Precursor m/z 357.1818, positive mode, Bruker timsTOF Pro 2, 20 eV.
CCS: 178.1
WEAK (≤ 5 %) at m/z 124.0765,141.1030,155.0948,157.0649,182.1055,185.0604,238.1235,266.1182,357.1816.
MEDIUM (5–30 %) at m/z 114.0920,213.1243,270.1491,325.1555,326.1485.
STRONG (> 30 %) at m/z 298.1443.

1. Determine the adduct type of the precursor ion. [M+H]+
2. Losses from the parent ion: CH4O (methanol) to 325.1555, C3H5NO2 (a serine residue) to 270.1491
3. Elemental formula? C20H24N2O4
4. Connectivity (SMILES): CNC(=O)C1(COC)CCCN1C(=O)COc1cccc2ccccc12
